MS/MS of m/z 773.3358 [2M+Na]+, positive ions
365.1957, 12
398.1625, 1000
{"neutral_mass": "375.1729", "formula": "C18H25N5O2S", "instrument": "Bruker timsTOF Pro 2", "collision_energy": "20 eV", "ccs": "277.3"}
